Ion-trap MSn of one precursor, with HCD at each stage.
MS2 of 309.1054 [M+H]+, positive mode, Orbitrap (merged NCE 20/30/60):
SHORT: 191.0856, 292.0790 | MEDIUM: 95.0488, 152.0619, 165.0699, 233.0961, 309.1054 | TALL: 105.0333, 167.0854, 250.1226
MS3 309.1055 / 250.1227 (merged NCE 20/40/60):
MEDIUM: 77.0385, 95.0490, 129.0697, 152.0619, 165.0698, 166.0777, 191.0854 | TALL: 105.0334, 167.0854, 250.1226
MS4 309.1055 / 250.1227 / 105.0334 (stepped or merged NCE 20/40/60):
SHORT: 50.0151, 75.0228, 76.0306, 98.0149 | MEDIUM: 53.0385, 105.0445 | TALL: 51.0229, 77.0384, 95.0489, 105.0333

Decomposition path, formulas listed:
C18H17N2OS+, minus CHNS gives C17H16NO+, minus C10H11N gives C7H5O+
formula	C18H16N2OS
smiles	S=C1NC(C)=C(C(=O)c2ccccc2)C(c2ccccc2)N1
